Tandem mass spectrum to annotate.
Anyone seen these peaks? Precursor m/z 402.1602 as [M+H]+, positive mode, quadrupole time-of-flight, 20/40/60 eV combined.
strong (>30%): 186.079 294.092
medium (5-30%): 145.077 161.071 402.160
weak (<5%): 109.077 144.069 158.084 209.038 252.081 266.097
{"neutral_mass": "401.1522", "formula": "C19H23N5O3S", "rdbe": "11", "groups": "amide; sulfonamide; benzene ring; pyridine; imidazole", "smiles": "Cc1cccnc1NC(=O)CCc1nc2cc(S(=O)(=O)N(C)C)ccc2n1C", "name": "3-[5-(dimethylsulfamoyl)-1-methyl-1H-1,3-benzodiazol-2-yl]-N-(3-methylpyridin-2-yl)propanamide"}
